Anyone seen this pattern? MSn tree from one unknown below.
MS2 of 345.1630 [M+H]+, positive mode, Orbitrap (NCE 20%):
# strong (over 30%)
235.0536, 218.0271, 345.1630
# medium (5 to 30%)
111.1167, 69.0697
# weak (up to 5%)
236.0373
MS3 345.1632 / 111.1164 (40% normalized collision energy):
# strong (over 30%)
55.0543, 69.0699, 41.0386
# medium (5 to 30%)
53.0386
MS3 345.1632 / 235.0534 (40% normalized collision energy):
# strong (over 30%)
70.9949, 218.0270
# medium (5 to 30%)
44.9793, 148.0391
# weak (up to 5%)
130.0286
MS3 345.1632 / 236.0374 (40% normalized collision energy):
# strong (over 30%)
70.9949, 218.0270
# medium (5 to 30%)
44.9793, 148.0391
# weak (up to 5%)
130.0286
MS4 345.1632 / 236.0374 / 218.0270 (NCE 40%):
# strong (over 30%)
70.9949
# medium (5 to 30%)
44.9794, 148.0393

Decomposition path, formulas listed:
C19H25N2O2S+, minus C11H10N2O2S gives C8H15+
C19H25N2O2S+, minus C8H14 gives C11H11N2O2S+
Neutral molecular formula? C19H24N2O2S. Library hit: 3-(4-{[(2,2-dimethylcyclohexyl)amino]methyl}-1,3-thiazol-2-yl)benzoic acid. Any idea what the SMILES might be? CC1(C)CCCCC1NCc1csc(-c2cccc(C(=O)O)c2)n1.
